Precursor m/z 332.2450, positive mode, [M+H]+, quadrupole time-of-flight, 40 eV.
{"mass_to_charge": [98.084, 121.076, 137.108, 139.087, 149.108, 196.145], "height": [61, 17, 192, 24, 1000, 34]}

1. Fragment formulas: 196.145 C10H18N3O+; 149.108 C9H13N2+; 137.108 C8H13N2+; 98.084 C5H10N2+
2. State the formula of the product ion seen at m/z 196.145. C10H18N3O+
3. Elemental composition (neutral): C18H29N5O
4. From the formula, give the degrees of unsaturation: 7
5. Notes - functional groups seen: lactam, tertiary amine, piperazine, imidazole
6. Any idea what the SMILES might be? Cc1nc2n(c1CN1CCN(C3CCN(C)C3=O)CC1)CCCC2
